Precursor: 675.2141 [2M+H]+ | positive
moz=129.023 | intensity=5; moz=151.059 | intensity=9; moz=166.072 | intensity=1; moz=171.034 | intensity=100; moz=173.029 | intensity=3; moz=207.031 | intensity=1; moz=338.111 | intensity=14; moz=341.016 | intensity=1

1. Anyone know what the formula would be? C14H19N5OS2
2. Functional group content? amide; thioether; thiophene
3. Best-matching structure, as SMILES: CCC1c2ccsc2CCN1C(=O)CSc1nnc(N)n1C
4. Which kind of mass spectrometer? Bruker timsTOF Pro 2
5. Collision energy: 60 eV
6. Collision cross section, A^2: 243.8
